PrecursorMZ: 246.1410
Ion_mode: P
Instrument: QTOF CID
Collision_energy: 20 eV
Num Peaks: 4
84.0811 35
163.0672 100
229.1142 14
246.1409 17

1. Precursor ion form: [M+H]+
2. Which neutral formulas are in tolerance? C11H17F2N3O (-1.0 ppm), C14H16FN3 (+3.7 ppm), C13H21ClFN (-3.8 ppm); 4 CHNOPSFCl formulas within 10 ppm
3. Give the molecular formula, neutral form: C14H16FN3
4. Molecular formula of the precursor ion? C14H17FN3+
5. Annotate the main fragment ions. 229.1142 C14H14FN2+; 163.0672 C9H8FN2+; 84.0811 C5H10N+
6. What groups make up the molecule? secondary amine; benzene ring; piperidine; imidazole; aryl fluoride
7. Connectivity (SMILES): n1c(-c2cccc(F)c2)c[nH]c1C1CCCCN1
